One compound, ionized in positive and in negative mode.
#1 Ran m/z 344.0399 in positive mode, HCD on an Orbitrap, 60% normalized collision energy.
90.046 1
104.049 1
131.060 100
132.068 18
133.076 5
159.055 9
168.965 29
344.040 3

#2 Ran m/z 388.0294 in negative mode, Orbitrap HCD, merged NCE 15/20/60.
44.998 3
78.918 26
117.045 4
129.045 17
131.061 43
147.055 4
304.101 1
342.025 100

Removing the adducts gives 343.0326 from 344.0399 as [M+H]+, 343.0312 from 388.0294 as [M+HCOO]-.
Question: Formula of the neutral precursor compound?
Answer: C16H14BrN3O
Question: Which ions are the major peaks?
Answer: from the [M+H]+ precursor, 168.965 C7H6Br+; 159.055 C9H7N2O+; 133.076 C8H9N2+; 132.068 C8H8N2+; 131.060 C8H7N2+
Question: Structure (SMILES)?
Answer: O=C(Cc1c[nH]c2ncccc12)NCc1cccc(Br)c1
Question: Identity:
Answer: N-[(3-BROMOPHENYL)METHYL]-2-{1H-PYRROLO[2,3-B]PYRIDIN-3-YL}ACETAMIDE
